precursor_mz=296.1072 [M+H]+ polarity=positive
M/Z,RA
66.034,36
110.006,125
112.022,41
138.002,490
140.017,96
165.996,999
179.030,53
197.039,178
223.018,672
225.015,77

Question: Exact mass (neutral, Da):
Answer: 295.0991
Question: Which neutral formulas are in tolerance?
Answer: C13H17N3O3S (+2.9 ppm), C9H16F2N5O2P (-3.5 ppm), C12H19ClFNO4 (+4.3 ppm), C8H18ClN7OS (+5.8 ppm), C8H17F4N3O2S (+7.3 ppm); 34 CHNOPSFCl formulas within 10 ppm
Question: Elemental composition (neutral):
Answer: C13H17N3O3S
Question: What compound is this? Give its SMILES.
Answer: CC(C)N(C)C(=O)c1cc2c(=O)n(C)c(=O)n(C)c2s1
Question: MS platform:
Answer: Bruker timsTOF Pro 2
Question: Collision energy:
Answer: 40 eV
Question: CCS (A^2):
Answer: 168.0
